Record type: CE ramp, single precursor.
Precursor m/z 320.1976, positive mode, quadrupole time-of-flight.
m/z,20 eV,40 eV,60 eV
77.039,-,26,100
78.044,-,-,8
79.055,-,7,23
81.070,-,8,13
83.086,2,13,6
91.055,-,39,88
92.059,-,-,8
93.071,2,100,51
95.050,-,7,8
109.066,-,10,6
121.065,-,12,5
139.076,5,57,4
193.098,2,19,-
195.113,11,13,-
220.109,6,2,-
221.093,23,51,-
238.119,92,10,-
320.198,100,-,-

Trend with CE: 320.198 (C17H26N3O3+) dominant early, 77.039 (C6H5+) dominant late.
{"adduct": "[M+H]+", "fragments": "238.119 C11H16N3O3+, 221.093 C11H13N2O3+, 195.113 C10H15N2O2+, 193.098 C10H13N2O2+, 121.065 C8H9O+, 109.066 C7H9O+, 93.071 C7H9+, 91.055 C7H7+", "formula": "C17H25N3O3", "name": "N-cyclohexyl-2-(5-{6-oxaspiro[2.5]octan-1-yl}-1,2,4-oxadiazol-3-yl)acetamide", "smiles": "O=C(Cc1noc(C2CC23CCOCC3)n1)NC1CCCCC1"}
